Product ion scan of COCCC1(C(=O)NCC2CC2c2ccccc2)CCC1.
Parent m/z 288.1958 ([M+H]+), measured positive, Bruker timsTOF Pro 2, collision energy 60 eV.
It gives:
dominant [over 30%]:
91.0549
intermediate [5 to 30%]:
77.0388 / 79.0545 / 81.0701 / 98.0608 / 115.0551 / 116.0626 / 128.0624 / 129.0705 / 131.0864
minor [up to 5%]:
65.0391 / 103.0550 / 127.0553
Collision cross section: 173.1
